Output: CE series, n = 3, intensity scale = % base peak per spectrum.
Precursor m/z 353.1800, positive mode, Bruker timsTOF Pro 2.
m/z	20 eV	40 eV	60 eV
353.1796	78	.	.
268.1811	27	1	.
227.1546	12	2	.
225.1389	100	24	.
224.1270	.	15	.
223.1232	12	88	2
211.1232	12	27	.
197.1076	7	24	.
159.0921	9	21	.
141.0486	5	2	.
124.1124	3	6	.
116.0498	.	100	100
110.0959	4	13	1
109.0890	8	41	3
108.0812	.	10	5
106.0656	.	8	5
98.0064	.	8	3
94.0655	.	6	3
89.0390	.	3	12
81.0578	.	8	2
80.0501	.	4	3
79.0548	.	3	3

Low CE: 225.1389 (C15H17N2+) most intense. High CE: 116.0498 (C8H6N+) most intense.
Adduct: [M+H]+
Fragments: 268.1811 C17H22N3+; 227.1546 C15H19N2+; 225.1389 C15H17N2+; 223.1232 C15H15N2+; 211.1232 C14H15N2+; 197.1076 C13H13N2+; 159.0921 C10H11N2+; 116.0498 C8H6N+
Formula: C20H24N4S
Smiles: CN(Cc1nccs1)C1CC12CCN(Cc1ccc(C#N)cc1)CC2
